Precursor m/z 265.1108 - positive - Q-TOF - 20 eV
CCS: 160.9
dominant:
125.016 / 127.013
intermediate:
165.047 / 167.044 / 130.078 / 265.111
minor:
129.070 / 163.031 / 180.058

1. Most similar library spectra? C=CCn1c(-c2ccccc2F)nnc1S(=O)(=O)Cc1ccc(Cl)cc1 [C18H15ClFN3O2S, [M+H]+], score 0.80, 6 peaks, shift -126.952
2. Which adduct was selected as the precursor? [M+H]+
3. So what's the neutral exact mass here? 264.1029
4. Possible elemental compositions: C9H14F2N4O3 (+0.5 ppm), C10H18FN2O3P (-1.5 ppm), C11H18ClFN2O2 (-2.1 ppm), C14H17ClN2O (+2.2 ppm), C12H22ClO2P (-4.1 ppm); 22 CHNOPSFCl formulas within 10 ppm
5. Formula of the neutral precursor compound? C14H17ClN2O
6. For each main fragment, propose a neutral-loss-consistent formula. 165.047 C10H10Cl+; 130.078 C10H10+; 129.070 C10H9+; 125.016 C7H6Cl+
7. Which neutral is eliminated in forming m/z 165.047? C4H8N2O
8. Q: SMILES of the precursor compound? O=C(NC1CC1)N1CC(Cc2ccccc2Cl)C1
